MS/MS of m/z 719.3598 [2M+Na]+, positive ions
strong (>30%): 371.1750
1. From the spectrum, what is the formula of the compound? C19H25FN2O3
2. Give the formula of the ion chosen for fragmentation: C38H50F2N4NaO6+
3. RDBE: 8
4. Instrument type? Bruker timsTOF Pro 2
5. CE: 40 eV
6. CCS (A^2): 263.1
